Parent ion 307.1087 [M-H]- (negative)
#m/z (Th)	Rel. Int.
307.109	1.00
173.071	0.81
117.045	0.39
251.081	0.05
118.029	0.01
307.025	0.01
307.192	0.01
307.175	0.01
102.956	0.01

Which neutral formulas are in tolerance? C18H16N2O3 (-0.4 ppm), C8H14F2N8O3 (+0.9 ppm), C6H16F4N8S (+1.6 ppm), C13H16F4N2O2 (+3.8 ppm); 22 CHNOPSFCl formulas within 5 ppm. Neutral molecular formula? C18H16N2O3. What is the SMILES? CCC(=O)Nc1ccc(-c2nc3c(C)cccc3c(=O)o2)cc1. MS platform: Orbitrap ID-X. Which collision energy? merged NCE 20/45/60.
